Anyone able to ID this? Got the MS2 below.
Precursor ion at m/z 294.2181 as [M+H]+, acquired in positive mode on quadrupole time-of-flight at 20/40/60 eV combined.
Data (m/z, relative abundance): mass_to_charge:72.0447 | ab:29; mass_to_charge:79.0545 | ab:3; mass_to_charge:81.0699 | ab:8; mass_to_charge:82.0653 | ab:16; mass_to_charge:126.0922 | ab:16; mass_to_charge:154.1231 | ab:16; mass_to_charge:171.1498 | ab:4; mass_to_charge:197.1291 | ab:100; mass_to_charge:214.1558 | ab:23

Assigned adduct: [M+H]+. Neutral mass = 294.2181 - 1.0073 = 293.2108 Da.
Mass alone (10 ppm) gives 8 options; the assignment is C16H27N3O2, error +1.7 ppm, RDBE 5.
MS2 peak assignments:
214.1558 C10H20N3O2+, loss of C6H8
197.1291 C10H17N2O2+, loss of C6H11N
171.1498 C9H19N2O+, loss of C7H9NO
154.1231 C9H16NO+, loss of C7H12N2O
126.0922 C7H12NO+, loss of C9H16N2O
82.0653 C5H8N+, loss of C11H20N2O2
81.0699 C6H9+, loss of C10H19N3O2
79.0545 C6H7+, loss of C10H21N3O2
72.0447 C3H6NO+, loss of C13H22N2O
Pieces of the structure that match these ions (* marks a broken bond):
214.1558 *NC(=O)N1CCC(CC(=O)N(C)C)CC1
197.1291 *C(=O)N1CCC(CC(=O)N(C)C)CC1
171.1498 *N1CCC(CC(=O)N(C)C)CC1
154.1231 *CCC(CC*)CC(=O)N(C)C
Compound: CN(C)C(=O)CC1CCN(C(=O)NC2C=CCCC2)CC1; Formula: C16H27N3O2
